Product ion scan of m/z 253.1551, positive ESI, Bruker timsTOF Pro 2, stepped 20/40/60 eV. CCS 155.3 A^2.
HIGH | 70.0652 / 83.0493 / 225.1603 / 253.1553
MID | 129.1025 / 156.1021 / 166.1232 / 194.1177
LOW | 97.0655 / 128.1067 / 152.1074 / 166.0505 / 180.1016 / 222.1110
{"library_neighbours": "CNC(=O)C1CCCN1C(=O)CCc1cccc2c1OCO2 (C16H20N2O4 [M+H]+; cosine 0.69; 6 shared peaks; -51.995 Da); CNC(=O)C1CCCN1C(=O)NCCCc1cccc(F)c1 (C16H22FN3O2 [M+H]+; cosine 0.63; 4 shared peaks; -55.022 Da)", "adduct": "[M+H-H2O]+", "formula": "C13H22N2O4", "smiles": "CNC(=O)C1CCCN1C(=O)CC(C)(C)CC(=O)O", "name": "3,3-dimethyl-5-[2-(methylcarbamoyl)pyrrolidin-1-yl]-5-oxopentanoic acid"}
